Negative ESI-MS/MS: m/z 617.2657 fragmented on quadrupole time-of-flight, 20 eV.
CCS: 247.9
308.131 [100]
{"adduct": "[2M-H]-", "formula": "C16H20FNO4"}
